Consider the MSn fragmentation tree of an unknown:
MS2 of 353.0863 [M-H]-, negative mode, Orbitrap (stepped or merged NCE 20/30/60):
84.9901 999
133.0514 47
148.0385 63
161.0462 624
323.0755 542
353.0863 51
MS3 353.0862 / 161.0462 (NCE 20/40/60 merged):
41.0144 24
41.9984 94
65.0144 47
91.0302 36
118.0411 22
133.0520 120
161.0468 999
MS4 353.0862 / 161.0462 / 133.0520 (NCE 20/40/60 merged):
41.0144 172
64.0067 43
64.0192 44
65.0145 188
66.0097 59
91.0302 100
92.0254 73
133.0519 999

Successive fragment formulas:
C15H12F3N4O3-, minus C8H7F3O2 gives C7H5N4O-, minus CO gives C6H5N4-
Formula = C15H13F3N4O3
Smiles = Cc1noc2ncnc(NC(CO)c3ccccc3OC(F)(F)F)c12
